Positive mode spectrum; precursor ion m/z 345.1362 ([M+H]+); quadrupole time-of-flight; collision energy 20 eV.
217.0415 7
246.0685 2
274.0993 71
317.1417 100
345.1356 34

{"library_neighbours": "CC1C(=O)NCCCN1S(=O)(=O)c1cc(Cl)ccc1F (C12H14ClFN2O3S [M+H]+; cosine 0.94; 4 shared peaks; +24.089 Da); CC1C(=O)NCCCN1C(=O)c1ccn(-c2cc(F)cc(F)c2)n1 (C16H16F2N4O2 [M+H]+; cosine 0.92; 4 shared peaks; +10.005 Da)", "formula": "C17H17FN4O3", "fragments": "317.1417 C16H18FN4O2+, 274.0993 C14H13FN3O2+, 217.0415 C11H6FN2O2+", "smiles": "c1cc(-n2nc(C(=O)N3CCCNC(=O)C3C)ccc2=O)ccc1F"}
